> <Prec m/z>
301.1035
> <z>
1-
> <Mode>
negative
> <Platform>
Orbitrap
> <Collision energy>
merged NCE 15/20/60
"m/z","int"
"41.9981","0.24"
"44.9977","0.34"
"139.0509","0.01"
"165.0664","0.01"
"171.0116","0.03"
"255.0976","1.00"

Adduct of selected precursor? [M+HCOO]-. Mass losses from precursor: CH2O2 (formic acid from the adduct) to 255.0976. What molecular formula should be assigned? C11H16N2O5. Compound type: Pyrimidine nucleosides / Pyrimidine 2-deoxyribonucleosides. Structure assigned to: edoxudine. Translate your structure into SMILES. CCc1cn(C2CC(O)C(CO)O2)c(=O)[nH]c1=O.
